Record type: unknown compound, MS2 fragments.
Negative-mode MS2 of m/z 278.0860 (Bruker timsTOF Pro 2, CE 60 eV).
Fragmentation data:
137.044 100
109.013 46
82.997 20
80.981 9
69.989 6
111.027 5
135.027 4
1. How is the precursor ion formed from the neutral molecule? [M-H]-
2. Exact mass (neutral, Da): 279.0929
3. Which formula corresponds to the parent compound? C14H17NO3S
4. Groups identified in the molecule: carboxylic acid; amide; pyrrolidine; thiophene
5. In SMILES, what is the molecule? O=C(O)C1CCN(C(=O)c2cc3c(s2)CCCC3)C1
